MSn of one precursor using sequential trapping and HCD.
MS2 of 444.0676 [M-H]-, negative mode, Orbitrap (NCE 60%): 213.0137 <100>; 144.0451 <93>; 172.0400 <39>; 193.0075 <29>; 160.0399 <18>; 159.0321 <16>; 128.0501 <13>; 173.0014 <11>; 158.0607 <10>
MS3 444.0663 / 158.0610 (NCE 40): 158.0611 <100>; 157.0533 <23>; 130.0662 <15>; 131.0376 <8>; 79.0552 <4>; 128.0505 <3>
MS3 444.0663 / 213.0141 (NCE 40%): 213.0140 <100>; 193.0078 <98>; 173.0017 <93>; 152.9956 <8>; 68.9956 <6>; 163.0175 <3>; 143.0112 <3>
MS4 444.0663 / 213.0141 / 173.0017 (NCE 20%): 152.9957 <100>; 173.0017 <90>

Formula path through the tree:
C20H12F6NO4-, minus C10H4F6O3 gives C10H8NO-
C20H12F6NO4-, minus C12H9NO4 gives C8H3F6-, minus F2H2 gives C8HF4-
1. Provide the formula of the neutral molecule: C20H13F6NO4
2. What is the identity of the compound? PROTAC ERRalpha ligand 2
3. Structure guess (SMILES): COc1cc(C=C(C#N)C(=O)O)ccc1OCc1ccc(C(F)(F)F)cc1C(F)(F)F
